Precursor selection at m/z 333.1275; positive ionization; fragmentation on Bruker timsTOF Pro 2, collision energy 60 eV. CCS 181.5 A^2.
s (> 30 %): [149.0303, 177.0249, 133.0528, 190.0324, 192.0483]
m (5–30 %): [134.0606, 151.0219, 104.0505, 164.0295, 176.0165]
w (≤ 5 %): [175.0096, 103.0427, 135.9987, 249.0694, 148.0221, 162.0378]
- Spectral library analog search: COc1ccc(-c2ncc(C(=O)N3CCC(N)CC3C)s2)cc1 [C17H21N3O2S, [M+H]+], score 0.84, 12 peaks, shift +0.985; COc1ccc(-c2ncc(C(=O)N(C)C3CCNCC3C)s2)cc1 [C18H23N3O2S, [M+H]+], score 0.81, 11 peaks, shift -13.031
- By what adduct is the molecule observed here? [M+H]+
- What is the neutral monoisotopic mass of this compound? 332.1195
- Formula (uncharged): C17H20N2O3S
- Single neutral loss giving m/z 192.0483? C7H11NO2
- Give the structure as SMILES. COc1ccc(-c2ncc(C(=O)N(C)CC3(CO)CC3)s2)cc1
